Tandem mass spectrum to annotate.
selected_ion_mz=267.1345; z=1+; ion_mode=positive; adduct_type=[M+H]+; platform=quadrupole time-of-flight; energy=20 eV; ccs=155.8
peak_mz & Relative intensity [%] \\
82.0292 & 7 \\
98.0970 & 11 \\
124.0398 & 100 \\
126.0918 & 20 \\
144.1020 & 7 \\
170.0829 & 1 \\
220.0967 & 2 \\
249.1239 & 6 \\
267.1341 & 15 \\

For [M+H]+ the neutral molecule weighs 267.1345 - 1.0073 = 266.1272.
Considering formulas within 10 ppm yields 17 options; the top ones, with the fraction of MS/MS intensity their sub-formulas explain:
C13H18N2O4 +2.1 ppm, 99%
C10H19FN2O5 -2.2 ppm, 29%
C11H20F2N2OS +2.9 ppm, 30%
C8H19ClN6O2 +5.3 ppm, 30%
C7H19N6O3P +6.0 ppm, 35%
Assigned: C13H18N2O4; ppm error +2.1; rings + double bonds 6.
The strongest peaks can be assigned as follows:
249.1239 C13H17N2O3+, loss of water (H2O)
144.1020 C7H14NO2+, loss of C6H5NO2
126.0918 C7H12NO+, loss of C6H7NO3
124.0398 C6H6NO2+, loss of C7H13NO2
98.0970 C6H12N+, loss of C7H7NO4
82.0292 C4H4NO+, loss of C9H15NO3
Matched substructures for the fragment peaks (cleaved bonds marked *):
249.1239 *C(=O)C1CCC(C)N(C(=O)c2c(C)noc2C)C1
144.1020 *N1CC(C(=O)O)CCC1C
124.0398 *C(=O)c1c(C)noc1C
98.0970 *C1CCC(C)N(*)C1
These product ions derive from Cc1noc(C)c1C(=O)N1CC(C(=O)O)CCC1C, molecular formula C13H18N2O4.
